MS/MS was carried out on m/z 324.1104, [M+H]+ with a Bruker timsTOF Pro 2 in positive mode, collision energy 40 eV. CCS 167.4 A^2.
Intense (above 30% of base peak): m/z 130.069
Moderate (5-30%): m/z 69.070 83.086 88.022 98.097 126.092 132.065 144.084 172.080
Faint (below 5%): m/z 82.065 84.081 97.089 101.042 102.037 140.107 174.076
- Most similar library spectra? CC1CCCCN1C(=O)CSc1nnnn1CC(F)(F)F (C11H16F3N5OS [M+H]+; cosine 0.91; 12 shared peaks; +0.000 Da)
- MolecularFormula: C11H16F3N5OS
- Which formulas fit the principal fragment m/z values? 172.080 C8H14NOS+; 130.069 C6H12NS+; 126.092 C7H12NO+
- Diagnostic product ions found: 84.081 = tetrahydropyridinium (piperidine type)
- Putative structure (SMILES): CC1CCN(C(=O)CSc2nnnn2CC(F)(F)F)CC1
